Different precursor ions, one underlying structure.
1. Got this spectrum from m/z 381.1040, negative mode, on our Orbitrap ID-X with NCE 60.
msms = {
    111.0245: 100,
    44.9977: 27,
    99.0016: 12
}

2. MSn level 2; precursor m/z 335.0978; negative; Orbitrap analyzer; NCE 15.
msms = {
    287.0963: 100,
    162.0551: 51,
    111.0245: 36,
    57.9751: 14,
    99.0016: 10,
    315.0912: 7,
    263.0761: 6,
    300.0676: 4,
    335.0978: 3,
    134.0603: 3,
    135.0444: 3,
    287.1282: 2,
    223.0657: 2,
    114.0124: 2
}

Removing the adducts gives 336.1058 from 381.1040 as [M+HCOO]-; 336.1051 from 335.0978 as [M-H]-.
1. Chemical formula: C15H17FN4O2S
2. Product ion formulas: from the [M+HCOO]- precursor, 99.0016 C3H3N2S-
3. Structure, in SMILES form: Cc1nnc(N2CC(NC(=O)C(C)Oc3ccccc3F)C2)s1
